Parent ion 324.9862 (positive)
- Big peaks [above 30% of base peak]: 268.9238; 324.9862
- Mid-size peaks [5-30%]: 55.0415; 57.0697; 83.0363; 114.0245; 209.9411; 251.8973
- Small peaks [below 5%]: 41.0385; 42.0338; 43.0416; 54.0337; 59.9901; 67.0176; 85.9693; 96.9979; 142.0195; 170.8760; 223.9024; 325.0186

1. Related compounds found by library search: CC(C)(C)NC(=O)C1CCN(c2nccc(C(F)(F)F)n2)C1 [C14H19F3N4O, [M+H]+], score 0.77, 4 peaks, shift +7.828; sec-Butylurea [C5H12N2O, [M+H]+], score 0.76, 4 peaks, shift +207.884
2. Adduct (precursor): [M+H]+
3. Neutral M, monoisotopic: 323.9793
4. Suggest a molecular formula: C9H13IN2OS
5. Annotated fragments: 268.9238 C5H6IN2OS+, 251.8973 C5H3INOS+, 57.0697 C4H9+
6. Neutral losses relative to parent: C4H8 (butene) to 268.9238
7. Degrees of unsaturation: 4
8. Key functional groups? thioether; pyrimidine
9. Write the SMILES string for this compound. CCCCSc1nc(=O)c(I)c(C)[nH]1
10. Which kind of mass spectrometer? Orbitrap ID-X
11. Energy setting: merged NCE 20/30/60
